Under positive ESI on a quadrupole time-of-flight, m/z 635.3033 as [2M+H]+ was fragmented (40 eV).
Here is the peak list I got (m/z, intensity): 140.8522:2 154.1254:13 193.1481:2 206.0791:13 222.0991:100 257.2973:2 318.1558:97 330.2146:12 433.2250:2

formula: C15H19N5O3
precursor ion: C30H39N10O6+
smiles: c1(=O)onc(-c2ncccn2)n1CCCNC(=O)C1CCCC1
